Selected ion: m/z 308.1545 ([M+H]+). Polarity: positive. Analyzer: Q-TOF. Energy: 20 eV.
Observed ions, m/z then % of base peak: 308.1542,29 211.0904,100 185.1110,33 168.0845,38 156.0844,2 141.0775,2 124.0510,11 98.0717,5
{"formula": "C14H21N5OS", "smiles": "Cn1cc(NC(=O)NCCc2nc(C(C)(C)C)cs2)cn1"}
